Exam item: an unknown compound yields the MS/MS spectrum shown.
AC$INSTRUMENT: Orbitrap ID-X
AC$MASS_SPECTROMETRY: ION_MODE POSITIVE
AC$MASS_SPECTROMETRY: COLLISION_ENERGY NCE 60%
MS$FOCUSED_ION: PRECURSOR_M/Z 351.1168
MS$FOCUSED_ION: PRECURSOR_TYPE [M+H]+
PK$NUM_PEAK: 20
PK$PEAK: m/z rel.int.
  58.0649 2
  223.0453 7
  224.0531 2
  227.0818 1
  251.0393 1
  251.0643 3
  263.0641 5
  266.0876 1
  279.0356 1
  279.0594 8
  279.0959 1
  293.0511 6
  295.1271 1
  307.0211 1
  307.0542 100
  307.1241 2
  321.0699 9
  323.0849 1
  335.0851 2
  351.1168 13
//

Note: [M+H]+ assumed; M = 351.1168 - 1.0073 = 350.1095 Da.
formula_candidates=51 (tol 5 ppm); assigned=C20H18N2O2S; error=+1.8 ppm; rdbe=13
Breaking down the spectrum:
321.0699 C18H13N2O2S+, loss of C2H6
307.0542 C17H11N2O2S+, loss of C3H8
279.0594 C16H11N2OS+, loss of C4H8O
263.0641 C16H11N2S+, loss of C4H8O2
251.0643 C15H11N2S+, loss of C5H8O2
Pathway, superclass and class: Shikimates and Phenylpropanoids / Coumarins
Known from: Ferula fukanensis
Which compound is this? Coumarin 6, C20H18N2O2S, SMILES CCN(CC)c1ccc2cc(-c3nc4ccccc4s3)c(=O)oc2c1.
